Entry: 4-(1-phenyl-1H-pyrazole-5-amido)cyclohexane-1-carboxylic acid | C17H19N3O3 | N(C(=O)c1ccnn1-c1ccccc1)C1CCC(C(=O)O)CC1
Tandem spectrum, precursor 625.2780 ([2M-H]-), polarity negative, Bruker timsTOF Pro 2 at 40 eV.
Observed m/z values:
S [above 30% of base peak] at m/z 312.136 [C17H18N3O3-].
M [5-30%] at m/z 168.067 [C8H10NO3-].
